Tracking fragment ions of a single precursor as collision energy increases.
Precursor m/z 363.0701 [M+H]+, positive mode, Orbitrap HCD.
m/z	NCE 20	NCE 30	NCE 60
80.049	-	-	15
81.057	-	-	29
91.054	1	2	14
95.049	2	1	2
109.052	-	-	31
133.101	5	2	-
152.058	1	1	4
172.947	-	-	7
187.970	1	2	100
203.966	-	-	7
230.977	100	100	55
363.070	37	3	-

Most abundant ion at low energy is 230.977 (C7H8BrN2O2+); at high energy it is 187.970 (C6H7BrNO+).
FRAGMENTS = 230.977 C7H8BrN2O2+, 187.970 C6H7BrNO+, 109.052 C6H7NO+, 81.057 C5H7N+, 80.049 C5H6N+
FORMULA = C17H19BrN2O2
SMILES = CCC(C)(NC(=O)c1cc(=O)n(C)cc1Br)c1ccccc1
